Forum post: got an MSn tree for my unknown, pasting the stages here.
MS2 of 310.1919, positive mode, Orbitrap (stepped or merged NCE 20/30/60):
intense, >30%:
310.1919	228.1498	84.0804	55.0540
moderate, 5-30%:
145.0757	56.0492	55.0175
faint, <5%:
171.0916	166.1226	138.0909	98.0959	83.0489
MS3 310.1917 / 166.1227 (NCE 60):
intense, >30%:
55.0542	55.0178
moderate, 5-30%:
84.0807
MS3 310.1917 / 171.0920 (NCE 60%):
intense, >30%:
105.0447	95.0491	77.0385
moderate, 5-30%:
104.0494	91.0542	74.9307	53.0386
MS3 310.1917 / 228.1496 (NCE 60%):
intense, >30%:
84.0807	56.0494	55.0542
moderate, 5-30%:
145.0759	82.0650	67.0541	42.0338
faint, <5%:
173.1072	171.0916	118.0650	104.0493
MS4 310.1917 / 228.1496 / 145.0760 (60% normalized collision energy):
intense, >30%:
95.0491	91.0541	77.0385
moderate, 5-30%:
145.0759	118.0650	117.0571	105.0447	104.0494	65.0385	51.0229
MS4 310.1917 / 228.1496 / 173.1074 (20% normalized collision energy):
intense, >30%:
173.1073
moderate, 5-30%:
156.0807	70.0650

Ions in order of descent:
C19H24N3O+, minus C9H8N2 gives C10H16NO+
C19H24N3O+, minus C8H13NO gives C11H11N2+
C19H24N3O+, minus C5H6O gives C14H18N3+, minus C5H9N gives C9H9N2+
C19H24N3O+, minus C5H6O gives C14H18N3+, minus C3H5N gives C11H13N2+
adduct	[M+H]+
formula	C19H23N3O
smiles	O=C(C1CCC1)N1CCC(c2cnn(-c3ccccc3)c2)CC1
name	1-CYCLOBUTANECARBONYL-4-(1-PHENYL-1H-PYRAZOL-4-YL)PIPERIDINE
